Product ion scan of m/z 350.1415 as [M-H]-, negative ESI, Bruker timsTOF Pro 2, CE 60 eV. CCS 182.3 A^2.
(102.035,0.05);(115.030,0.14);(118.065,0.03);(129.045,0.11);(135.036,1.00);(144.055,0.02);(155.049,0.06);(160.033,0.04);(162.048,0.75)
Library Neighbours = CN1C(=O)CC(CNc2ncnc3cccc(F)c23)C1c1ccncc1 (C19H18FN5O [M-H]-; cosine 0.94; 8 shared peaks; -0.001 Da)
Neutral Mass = 351.1495
Candidate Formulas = C15H23F2NO6 (-1.6 ppm), C19H18FN5O (-2.2 ppm), C13H26ClN5O2S (-2.3 ppm), C8H24Cl2FN9O (+6.5 ppm), C20H27Cl2N (-9.3 ppm); 58 CHNOPSFCl formulas within 10 ppm
Formula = C19H18FN5O
Precursor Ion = C19H17FN5O-
Fragments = 162.048 C8H5FN3-, 160.033 C8H3FN3-, 129.045 C8H5N2-, 115.030 C7H3N2-
Smiles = c1ccc(F)c2c(NCC3CC(=O)N(C)C3c3cccnc3)ncnc12
